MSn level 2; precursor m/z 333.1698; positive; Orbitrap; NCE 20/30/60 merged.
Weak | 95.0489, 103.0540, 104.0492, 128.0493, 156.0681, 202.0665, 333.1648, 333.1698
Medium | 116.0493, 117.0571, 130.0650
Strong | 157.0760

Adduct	[M+H]+
Formula	C20H20N4O
Smiles	O=C1CCCc2cc(NCc3ccn(-c4ccccc4)n3)ccc2N1
